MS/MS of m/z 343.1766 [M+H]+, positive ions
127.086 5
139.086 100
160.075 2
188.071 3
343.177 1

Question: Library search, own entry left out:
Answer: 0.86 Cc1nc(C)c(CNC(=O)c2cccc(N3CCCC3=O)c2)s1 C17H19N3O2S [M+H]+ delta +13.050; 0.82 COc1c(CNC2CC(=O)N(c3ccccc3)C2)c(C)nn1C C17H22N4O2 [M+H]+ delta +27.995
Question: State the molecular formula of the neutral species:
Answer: C18H22N4O3
Question: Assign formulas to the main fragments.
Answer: 139.086 C7H11N2O+, 127.086 C6H11N2O+
Question: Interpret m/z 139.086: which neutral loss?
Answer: C11H12N2O2
Question: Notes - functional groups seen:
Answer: amide, methoxy, benzene ring, pyrazole
Question: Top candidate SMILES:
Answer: COCCn1cc(CNC(=O)C2Cc3ccccc3N2C(C)=O)cn1
Question: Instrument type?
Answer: Orbitrap ID-X
Question: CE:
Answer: 15% (normalized)
